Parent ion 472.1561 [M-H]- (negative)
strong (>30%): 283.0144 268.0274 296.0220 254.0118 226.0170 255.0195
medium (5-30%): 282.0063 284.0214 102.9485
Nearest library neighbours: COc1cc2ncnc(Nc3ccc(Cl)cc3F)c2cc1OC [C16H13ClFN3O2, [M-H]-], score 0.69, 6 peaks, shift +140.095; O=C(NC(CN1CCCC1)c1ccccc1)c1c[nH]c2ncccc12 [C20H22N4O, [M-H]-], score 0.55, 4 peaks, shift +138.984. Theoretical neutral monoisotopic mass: 473.1630. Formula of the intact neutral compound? C23H25ClFN5O3. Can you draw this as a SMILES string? CNC(=O)CN1CCC(Oc2cc3c(Nc4cccc(Cl)c4F)ncnc3cc2OC)CC1. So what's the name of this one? Sapitinib. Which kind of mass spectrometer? Orbitrap ID-X. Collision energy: NCE 60%.
